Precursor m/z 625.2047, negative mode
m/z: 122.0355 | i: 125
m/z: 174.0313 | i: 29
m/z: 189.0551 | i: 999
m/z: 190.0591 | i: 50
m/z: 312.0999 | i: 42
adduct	[2M-H]-
formula	C16H15N3O4
smiles	COc1ccc2c(CC(=O)NCc3cc[nH]n3)cc(=O)oc2c1
instrument	Bruker timsTOF Pro 2
collision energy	40 eV
ccs	221.4
